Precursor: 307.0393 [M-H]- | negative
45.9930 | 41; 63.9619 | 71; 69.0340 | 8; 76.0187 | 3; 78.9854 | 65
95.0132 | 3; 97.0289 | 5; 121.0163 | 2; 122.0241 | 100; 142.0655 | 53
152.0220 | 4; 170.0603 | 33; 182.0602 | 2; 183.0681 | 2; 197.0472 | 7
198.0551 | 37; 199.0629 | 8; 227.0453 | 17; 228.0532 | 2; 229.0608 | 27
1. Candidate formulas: C13H12N2O5S (-0.4 ppm), C13H18ClFOS2 (-1.9 ppm), C8H13ClN6O3S (+2.4 ppm); 40 CHNOPSFCl formulas within 5 ppm
2. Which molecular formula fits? C13H12N2O5S
3. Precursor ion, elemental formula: C13H11N2O5S-
4. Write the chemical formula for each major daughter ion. 198.0551 C12H8NO2-; 122.0241 C6H4NO2-; 78.9854 CH3O2S-; 63.9619 O2S-; 45.9930 NO2-
5. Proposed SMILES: c1(Oc2cc([N+](=O)[O-])ccc2NS(C)(=O)=O)ccccc1
6. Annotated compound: nimesulide
7. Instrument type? Orbitrap ID-X
8. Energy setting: NCE 60%
